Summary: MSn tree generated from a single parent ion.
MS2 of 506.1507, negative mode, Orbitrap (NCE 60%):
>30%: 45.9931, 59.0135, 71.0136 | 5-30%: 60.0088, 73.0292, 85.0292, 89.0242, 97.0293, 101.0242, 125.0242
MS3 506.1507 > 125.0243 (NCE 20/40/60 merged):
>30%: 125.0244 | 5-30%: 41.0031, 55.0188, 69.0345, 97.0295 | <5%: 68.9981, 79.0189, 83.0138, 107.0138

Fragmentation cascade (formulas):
C20H28NO14- -(C14H23NO11)-> C6H5O3-
By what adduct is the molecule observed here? [M+HCOO]-
Identify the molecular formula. C19H27NO12
Q: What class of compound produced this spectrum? Organooxygen compounds / Carbohydrates and carbohydrate conjugates
NP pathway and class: Shikimates and Phenylpropanoids > Phenylethanoids (C6-C2) > Phenylethanoids
Tentative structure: O=[N+]([O-])CCc1ccc(OC2OC(COC3OCC(O)C(O)C3O)C(O)C(O)C2O)cc1
So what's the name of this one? Thalictricoside
Producer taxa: Sagittaria trifolia
